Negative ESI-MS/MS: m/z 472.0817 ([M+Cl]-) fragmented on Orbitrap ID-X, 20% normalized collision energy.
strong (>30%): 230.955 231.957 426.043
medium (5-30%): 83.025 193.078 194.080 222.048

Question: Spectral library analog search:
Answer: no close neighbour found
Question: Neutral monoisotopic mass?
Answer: 437.1122
Question: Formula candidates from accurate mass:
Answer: C16H16F5N5O4 (+0.1 ppm), C22H17F2N5OS (+0.3 ppm), C18H29Cl2N3OS2 (-1.4 ppm), C13H25F2N3O7S2 (+4.8 ppm); 120 CHNOPSFCl formulas within 5 ppm
Question: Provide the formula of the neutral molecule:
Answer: C22H17F2N5OS
